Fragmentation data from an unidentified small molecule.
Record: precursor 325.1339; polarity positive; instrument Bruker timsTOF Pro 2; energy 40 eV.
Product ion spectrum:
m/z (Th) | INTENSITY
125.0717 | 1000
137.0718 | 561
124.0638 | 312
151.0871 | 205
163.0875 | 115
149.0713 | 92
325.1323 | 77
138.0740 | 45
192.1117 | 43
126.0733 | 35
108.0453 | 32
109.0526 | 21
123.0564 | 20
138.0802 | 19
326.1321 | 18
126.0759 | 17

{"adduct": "[M+H]+", "precursor_ion": "C14H21N4O3S+", "formula": "C14H20N4O3S", "groups": "methoxy; nitrile; sulfonamide; pyridine; piperazine", "smiles": "COc1ccnc(N2CCN(S(=O)(=O)CCCC#N)CC2)c1"}
